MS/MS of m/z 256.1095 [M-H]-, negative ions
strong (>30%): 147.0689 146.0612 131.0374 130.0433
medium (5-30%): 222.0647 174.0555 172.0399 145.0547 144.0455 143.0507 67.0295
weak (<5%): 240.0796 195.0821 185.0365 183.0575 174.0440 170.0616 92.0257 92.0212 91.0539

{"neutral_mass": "257.1164", "formula": "C14H15N3O2", "fragments": "174.0555 C10H8NO2-; 172.0399 C10H6NO2-; 147.0689 C9H9NO-; 146.0612 C9H8NO-; 145.0547 C9H7NO-; 144.0455 C9H6NO-; 131.0374 C8H5NO-; 67.0295 C3H3N2-", "smiles": "C1CCc2c1ccc(OC)c2NC(=O)c1cc[nH]n1", "instrument": "Bruker timsTOF Pro 2", "collision_energy": "60 eV", "ccs": "161.2"}
